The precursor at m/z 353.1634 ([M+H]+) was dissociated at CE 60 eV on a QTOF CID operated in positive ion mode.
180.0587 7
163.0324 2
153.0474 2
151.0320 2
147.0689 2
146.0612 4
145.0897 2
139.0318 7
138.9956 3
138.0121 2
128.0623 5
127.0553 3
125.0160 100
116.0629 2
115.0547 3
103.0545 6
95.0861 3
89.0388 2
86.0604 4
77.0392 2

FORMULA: C18H25ClN2O3
FRAGMENTS: 180.0587 C10H11ClN+, 139.0318 C8H8Cl+, 128.0623 C10H8+, 125.0160 C7H6Cl+, 103.0545 C8H7+
DIAGNOSTIC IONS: 125.0160 = chlorobenzyl
SMILES: O=C(NC1CCOC(C)(C)C1)N1CCC(O)C1c1ccc(Cl)cc1
NAME: rac-(2R,3R)-2-(4-chlorophenyl)-N-(2,2-dimethyloxan-4-yl)-3-hydroxypyrrolidine-1-carboxamide
